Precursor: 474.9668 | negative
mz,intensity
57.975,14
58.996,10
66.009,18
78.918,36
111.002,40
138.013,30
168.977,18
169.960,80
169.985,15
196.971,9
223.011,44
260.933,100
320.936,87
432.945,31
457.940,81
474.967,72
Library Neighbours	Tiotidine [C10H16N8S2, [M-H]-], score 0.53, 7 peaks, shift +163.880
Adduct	[M-H]-
Formula	C14H17BrN6O2S3
Fragments	457.940 C14H13BrN5O2S3-; 320.936 C9H10BrN2O2S2-; 138.013 C5H4N3S-; 111.002 C4H3N2S-; 78.918 Br-
Rdbe	9
Class	Benzenoids > Benzene and substituted derivatives > Benzenesulfonamides
Smiles	NC(N)=Nc1nc(CSCCN=CNS(=O)(=O)c2ccc(Br)cc2)cs1
Name	Ebrotidine
Instrument	Orbitrap ID-X
Collision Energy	stepped or merged NCE 20/30/60
